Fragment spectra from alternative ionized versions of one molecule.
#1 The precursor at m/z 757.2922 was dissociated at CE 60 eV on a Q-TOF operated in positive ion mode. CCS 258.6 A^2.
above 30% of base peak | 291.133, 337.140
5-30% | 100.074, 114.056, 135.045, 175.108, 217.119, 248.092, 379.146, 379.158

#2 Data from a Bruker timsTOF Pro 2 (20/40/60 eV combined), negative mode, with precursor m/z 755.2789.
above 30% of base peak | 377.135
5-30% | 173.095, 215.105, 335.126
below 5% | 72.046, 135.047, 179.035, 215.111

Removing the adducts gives 378.1425 from 757.2922 as [2M+H]+; 378.1431 from 755.2789 as [2M-H]-.
Q: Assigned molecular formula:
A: C18H22N2O7
Q: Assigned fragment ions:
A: from the [2M-H]- precursor, 377.135 C18H21N2O7-, 335.126 C16H19N2O6-, 215.105 C9H15N2O4-, 173.095 C7H13N2O3-, 135.047 C8H7O2-
Q: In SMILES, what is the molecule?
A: CC(=O)N(CC(=O)O)CC1CN(C(=O)Cc2ccc3c(c2)OCO3)CCO1
